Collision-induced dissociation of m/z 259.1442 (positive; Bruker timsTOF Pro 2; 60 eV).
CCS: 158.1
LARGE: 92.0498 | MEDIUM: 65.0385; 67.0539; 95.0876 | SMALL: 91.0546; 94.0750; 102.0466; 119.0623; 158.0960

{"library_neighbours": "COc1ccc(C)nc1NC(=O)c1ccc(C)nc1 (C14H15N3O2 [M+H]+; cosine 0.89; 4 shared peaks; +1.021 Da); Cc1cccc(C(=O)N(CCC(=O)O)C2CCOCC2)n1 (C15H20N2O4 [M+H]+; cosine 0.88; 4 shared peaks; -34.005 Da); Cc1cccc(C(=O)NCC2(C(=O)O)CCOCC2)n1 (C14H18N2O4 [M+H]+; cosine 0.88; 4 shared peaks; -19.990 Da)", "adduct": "[M+H-H2O]+", "formula": "C15H20N2O3", "fragments": "92.0498 C6H6N+, 67.0539 C5H7+, 65.0385 C5H5+", "smiles": "Cc1cccc(C(=O)NC2(C)CCCCC2C(=O)O)n1"}
